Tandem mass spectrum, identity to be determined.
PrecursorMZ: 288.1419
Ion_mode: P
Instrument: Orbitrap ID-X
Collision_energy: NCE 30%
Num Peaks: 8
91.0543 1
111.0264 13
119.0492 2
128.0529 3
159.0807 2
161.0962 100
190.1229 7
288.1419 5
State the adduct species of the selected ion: [M+H]+. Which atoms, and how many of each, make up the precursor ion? C17H22NOS+. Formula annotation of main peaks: 190.1229 C12H16NO+, 161.0962 C11H13O+, 111.0264 C6H7S+. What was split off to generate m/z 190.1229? C5H6S. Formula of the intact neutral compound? C17H21NOS. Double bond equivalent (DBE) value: 8. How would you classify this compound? Tetralins. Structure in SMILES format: c1(CCNC2CCc3c(cccc3OC)C2)cccs1.
